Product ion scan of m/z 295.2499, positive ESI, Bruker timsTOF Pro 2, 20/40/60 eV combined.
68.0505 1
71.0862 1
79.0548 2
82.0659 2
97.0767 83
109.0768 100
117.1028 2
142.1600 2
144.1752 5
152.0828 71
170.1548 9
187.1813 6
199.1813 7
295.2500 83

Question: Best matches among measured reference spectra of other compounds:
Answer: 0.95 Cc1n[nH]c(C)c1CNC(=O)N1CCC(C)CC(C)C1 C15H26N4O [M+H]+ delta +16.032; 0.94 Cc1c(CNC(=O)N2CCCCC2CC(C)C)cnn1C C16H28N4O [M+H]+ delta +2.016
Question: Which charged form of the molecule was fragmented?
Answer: [M+H]+
Question: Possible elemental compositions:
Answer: C13H31FN4O2 (-1.6 ppm), C16H30N4O (+2.2 ppm), C9H27FN10 (+7.5 ppm)
Question: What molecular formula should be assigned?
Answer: C16H30N4O
Question: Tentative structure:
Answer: C(C)(C)(C)CN(CC(C)C)C(=O)NCc1c(C)n[nH]c1C
